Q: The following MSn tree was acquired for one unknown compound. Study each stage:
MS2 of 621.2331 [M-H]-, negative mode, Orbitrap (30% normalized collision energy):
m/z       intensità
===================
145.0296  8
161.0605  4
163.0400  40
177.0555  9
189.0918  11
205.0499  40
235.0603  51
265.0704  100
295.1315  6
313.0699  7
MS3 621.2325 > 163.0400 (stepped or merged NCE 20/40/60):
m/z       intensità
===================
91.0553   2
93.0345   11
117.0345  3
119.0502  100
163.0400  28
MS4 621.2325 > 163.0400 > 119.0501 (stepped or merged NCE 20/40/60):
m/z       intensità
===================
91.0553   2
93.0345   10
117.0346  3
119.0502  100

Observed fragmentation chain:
C34H37O11- -(C25H30O8)-> C9H7O3- -(CO2)-> C8H7O-
Formula	C34H38O11
Class	Linear diarylheptanoids
Smiles	O=C(CCc1ccc(O)cc1)CC(CCc1ccc(O)cc1)OC1OC(COC(=O)C=Cc2ccc(O)cc2)C(O)C(O)C1O
